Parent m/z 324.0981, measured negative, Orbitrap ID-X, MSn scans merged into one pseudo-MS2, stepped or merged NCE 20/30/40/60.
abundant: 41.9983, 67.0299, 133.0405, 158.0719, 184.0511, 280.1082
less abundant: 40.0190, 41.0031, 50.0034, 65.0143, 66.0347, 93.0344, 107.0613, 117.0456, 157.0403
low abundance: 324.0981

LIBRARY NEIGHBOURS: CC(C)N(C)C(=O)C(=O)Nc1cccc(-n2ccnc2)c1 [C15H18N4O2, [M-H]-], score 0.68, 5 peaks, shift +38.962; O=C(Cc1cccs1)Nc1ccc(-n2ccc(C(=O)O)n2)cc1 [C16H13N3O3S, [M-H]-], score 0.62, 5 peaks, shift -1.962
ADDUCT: [M-H]-
FORMULA: C17H15N3O4
NEUTRAL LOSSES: CO2 (carbon dioxide) to 280.1082
DIAGNOSTIC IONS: 41.9983 = cyanate
SMILES: Cc1ccc(CC(=O)Nc2cccc(-n3ccc(C(=O)O)n3)c2)o1
